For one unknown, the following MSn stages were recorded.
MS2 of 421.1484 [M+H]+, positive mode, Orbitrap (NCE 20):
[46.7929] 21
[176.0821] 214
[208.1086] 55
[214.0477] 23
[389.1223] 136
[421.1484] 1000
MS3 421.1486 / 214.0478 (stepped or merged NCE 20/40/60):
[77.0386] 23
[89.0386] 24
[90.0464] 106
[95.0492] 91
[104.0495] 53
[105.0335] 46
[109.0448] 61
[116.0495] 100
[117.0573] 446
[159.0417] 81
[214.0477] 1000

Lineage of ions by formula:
C20H20F3N4O3+, minus C10H13N3O2 gives C10H7F3NO+
Formula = C20H19F3N4O3
Name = DGAT1-IN-3
Smiles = COCCN(C)c1ccc(NC(=O)c2nc(-c3ccccc3)oc2C(F)(F)F)cn1
